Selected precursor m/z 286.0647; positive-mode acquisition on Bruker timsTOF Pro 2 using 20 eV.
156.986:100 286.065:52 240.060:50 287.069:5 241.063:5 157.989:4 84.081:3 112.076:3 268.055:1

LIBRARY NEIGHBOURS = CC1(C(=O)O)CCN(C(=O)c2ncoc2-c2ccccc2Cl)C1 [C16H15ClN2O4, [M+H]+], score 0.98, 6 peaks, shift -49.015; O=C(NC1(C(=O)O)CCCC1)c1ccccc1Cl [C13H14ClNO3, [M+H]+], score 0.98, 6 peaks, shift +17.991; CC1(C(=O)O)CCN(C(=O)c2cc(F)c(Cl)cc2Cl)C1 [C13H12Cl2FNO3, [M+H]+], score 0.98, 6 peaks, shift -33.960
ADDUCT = [M+H]+
CANDIDATE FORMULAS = C13H13ClFNO3 (+2.2 ppm), C9H12ClN7S (+3.8 ppm), C9H6F3N7O (-4.1 ppm), C15H12NO3P (+6.8 ppm), C6H10ClF2N7O2 (+7.6 ppm); 42 CHNOPSFCl formulas within 10 ppm
FORMULA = C13H13ClFNO3
SMILES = CC1(C(=O)O)CCN(C(=O)c2ccc(Cl)cc2F)C1
